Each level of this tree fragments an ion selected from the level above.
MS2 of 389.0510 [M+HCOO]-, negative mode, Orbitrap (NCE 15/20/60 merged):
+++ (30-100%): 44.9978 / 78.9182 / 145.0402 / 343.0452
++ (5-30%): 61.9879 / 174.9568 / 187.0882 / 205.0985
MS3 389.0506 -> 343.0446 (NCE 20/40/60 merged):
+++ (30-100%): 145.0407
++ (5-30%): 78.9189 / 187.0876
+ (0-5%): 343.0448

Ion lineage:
C18H18BrN2O3- -(CH2O2)-> C17H16BrN2O-
formula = C17H17BrN2O
smiles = CCCN1C(=O)c2ccccc2NC1c1ccc(Br)cc1
name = 2-(4-bromophenyl)-3-propyl-2,3-dihydroquinazolin-4(1H)-one
